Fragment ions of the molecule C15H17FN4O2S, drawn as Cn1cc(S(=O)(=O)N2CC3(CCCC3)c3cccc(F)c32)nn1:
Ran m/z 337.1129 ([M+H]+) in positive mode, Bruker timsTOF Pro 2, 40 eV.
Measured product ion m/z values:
| m/z | rel. int. | ion |
|---|---|---|
| 84.056 | 24 | C3H6N3+ |
| 124.056 | 12 | C7H7FN+ |
| 148.018 | 10 |  |
| 148.056 | 100 | C9H7FN+ |
| 161.064 | 19 |  |
| 162.072 | 21 | C10H9FN+ |
| 170.097 | 6 | C12H12N+ |
| 175.080 | 15 |  |
| 190.103 | 74 | C12H13FN+ |
| 273.152 | 6 |  |
Ion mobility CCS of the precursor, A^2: 174.4
